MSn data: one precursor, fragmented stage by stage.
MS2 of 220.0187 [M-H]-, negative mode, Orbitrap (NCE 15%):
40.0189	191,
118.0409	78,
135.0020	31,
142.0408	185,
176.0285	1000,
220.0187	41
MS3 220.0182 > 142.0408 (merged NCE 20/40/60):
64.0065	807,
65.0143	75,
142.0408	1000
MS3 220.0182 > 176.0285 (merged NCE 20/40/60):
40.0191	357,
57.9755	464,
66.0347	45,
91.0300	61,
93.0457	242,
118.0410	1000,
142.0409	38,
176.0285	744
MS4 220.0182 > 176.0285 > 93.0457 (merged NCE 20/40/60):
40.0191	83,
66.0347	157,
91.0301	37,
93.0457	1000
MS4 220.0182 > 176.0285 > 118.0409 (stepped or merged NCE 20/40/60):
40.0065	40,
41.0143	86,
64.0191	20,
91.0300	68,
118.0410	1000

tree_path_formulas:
C9H6N3O2S- -(CO2)-> C8H6N3S- -(C3HNS)-> C5H5N2-
C9H6N3O2S- -(CO2)-> C8H6N3S- -(C2H2S)-> C6H4N3-
FORMULA	C9H7N3O2S
SMILES	n1ccccc1Nc1nc(C(=O)O)cs1
